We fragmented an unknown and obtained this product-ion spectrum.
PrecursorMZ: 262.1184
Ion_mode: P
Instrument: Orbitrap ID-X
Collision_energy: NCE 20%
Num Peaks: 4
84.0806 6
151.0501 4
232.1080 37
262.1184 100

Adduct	[M+H]+
Formula	C13H15N3O3
Smiles	CCC1(c2nc(-c3ccncc3OC)no2)COC1
Name	4-[5-(3-ethyloxetan-3-yl)-1,2,4-oxadiazol-3-yl]-3-methoxypyridine
